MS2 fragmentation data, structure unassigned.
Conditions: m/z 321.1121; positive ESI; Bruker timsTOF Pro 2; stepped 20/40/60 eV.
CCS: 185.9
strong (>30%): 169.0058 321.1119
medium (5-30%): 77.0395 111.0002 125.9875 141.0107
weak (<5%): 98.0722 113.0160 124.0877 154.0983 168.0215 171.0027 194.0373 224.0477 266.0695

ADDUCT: [M+H]+
FORMULA: C15H17ClN4O2
NAME: 1-[1-(4-chloro-3-methoxybenzoyl)azetidin-3-yl]-3,5-dimethyl-1H-1,2,4-triazole
SMILES: COc1cc(C(=O)N2CC(n3nc(C)nc3C)C2)ccc1Cl
